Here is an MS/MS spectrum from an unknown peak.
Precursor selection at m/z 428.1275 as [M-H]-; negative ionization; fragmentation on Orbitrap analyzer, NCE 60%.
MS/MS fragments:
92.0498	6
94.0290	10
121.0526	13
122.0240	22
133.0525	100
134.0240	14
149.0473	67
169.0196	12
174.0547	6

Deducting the [M-H]- adduct from the precursor gives 428.1275 + 1.0073 = 429.1348 Da.
Accurate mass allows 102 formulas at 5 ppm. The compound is C21H23N3O5S (-2.5 ppm, 12 rings plus double bonds).
Candidate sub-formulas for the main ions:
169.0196 C7H7NO2S-, loss of C14H15N2O3
149.0473 C8H7NO2-, loss of C13H15N2O3S
133.0525 C8H7NO-, loss of C13H15N2O4S
121.0526 C7H7NO-, loss of C14H15N2O4S
94.0290 C5H4NO-, loss of C16H18N2O4S
Product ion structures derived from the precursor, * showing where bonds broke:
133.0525 *c1ccc(NC(C)=O)cc1
121.0526 *C(=O)Nc1ccc(*)cc1
Solution: N-[4-({5-METHOXY-1-METHYL-2-OXO-1,2-DIHYDROSPIRO[INDOLE-3,3'-PYRROLIDIN]-1'-YL}SULFONYL)PHENYL]ACETAMIDE (C21H23N3O5S), SMILES COc1ccc2c(c1)C1(CCN(S(=O)(=O)c3ccc(NC(C)=O)cc3)C1)C(=O)N2C.
